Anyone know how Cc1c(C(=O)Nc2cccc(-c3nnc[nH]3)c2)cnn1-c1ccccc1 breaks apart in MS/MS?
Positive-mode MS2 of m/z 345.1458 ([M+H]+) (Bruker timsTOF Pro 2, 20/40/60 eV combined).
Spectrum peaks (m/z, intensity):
large: m/z 185.0716 [C11H9N2O+] 345.1466 [C19H17N6O+]
medium: m/z 77.0386 [C6H5+] 116.0499 118.0653 130.0657 159.0923 [C10H11N2+]
small: m/z 145.0488
